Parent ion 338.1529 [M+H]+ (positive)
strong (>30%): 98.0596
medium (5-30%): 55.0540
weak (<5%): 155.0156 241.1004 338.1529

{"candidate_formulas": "C16H23N3O3S (-1.2 ppm), C16H20F5NO (-2.6 ppm), C9H23N9OS2 (-3.2 ppm); 23 CHNOPSFCl formulas within 5 ppm", "formula": "C16H23N3O3S", "smiles": "Cc1ccc(S(=O)(=O)N2CCN(C(=O)N3CCCC3)CC2)cc1", "instrument": "Orbitrap ID-X", "collision_energy": "NCE 30"}
